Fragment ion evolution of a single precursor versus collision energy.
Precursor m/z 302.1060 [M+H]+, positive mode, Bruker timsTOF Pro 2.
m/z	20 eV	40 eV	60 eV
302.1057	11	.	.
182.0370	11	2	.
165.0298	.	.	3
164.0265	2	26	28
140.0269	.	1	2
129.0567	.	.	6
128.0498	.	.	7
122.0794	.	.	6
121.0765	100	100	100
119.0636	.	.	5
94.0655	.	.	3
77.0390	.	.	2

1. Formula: C16H16ClN3O
2. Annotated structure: CCNc1ccc(Cl)cc1C(=O)N1CCc2cnccc21
